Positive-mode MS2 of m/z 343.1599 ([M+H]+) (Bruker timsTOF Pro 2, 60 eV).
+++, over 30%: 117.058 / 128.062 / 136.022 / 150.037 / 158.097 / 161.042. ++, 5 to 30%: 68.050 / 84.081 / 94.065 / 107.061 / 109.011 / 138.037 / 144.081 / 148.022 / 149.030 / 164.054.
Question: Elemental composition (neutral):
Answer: C18H22N4OS
Question: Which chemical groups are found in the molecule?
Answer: amide; tertiary amine; thioether; benzene ring; pyrazole
Question: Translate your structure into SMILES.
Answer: CC1CCN(C(=O)CN2CC(n3cccn3)C2)c2ccccc2S1
Question: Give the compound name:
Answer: 1-(2-methyl-2,3,4,5-tetrahydro-1,5-benzothiazepin-5-yl)-2-[3-(1H-pyrazol-1-yl)azetidin-1-yl]ethan-1-one
